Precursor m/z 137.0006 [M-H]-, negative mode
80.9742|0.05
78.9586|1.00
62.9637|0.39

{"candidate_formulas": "C3H7O4P (-2.3 ppm), C4H7ClO3 (-3.6 ppm)", "formula": "C3H7O4P", "precursor_ion": "C3H6O4P-", "fragments": "80.9742 H2O3P-, 78.9586 O3P-, 62.9637 O2P-", "diagnostic_ions": "78.9586 = metaphosphate", "class": "Organic phosphonic acids", "groups": "epoxide", "name": "Fosfomycin", "smiles": "O=P(O)(O)C1OC1C", "main_genus": "Streptomyces", "instrument": "Orbitrap ID-X", "collision_energy": "60% (normalized)"}
